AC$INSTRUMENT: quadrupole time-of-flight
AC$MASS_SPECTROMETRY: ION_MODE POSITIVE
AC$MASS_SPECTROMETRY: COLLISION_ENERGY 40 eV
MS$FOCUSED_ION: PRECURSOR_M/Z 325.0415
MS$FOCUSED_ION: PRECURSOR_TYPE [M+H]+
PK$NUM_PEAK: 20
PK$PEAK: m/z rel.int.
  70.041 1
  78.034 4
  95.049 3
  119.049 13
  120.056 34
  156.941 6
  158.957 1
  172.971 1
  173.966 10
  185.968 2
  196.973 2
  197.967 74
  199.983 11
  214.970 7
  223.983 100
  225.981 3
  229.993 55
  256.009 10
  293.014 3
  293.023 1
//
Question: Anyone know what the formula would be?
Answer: C11H13BrN6O
Question: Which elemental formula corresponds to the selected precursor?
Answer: C11H14BrN6O+
Question: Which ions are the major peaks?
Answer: 229.993 C7H9BrN3O+; 223.983 C8H7BrN3+; 197.967 C6H5BrN3+
Question: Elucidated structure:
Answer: C1(c2ncn[nH]2)CC(OC)CN1c1ncc(Br)cn1
Question: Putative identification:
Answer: 5-bromo-2-[(2S,4R)-4-methoxy-2-(1H-1,2,4-triazol-5-yl)pyrrolidin-1-yl]pyrimidine
